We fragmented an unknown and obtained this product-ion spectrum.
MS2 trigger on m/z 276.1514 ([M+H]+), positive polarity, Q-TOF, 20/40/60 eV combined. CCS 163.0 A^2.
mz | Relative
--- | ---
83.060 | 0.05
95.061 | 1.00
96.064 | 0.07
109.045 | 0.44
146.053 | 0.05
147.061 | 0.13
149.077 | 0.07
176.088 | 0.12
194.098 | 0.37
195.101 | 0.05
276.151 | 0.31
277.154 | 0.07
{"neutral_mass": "275.1434", "precursor_ion": "C15H19FN3O+", "fragments": "194.098 C11H13FNO+, 176.088 C11H11FN+, 149.077 C10H10F+, 147.061 C10H8F+, 146.053 C10H7F+, 109.045 C7H6F+, 95.061 C5H7N2+, 83.060 C4H7N2+", "diagnostic_ions": "109.045 = fluorobenzyl", "formula": "C15H18FN3O", "rdbe": "8", "groups": "alcohol; tertiary amine; benzene ring; pyrrolidine; imidazole; aryl fluoride", "smiles": "Cn1ccnc1CN1CC(O)CC1c1ccc(F)cc1"}
